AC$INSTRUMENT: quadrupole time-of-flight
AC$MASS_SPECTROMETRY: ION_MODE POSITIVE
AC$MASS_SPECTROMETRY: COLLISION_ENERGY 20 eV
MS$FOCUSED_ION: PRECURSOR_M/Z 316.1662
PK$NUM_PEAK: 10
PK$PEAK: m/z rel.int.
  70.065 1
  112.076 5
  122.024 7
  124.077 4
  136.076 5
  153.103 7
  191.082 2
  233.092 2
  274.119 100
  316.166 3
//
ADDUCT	[M+H]+
FRAGMENTS	274.119 C14H16N3O3+; 153.103 C8H13N2O+; 122.024 C6H4NO2+
FORMULA	C17H21N3O3
RDBE	9
SMILES	Cc1cc(C2CCCN2C(=O)c2ccc(OC(C)C)nc2)on1
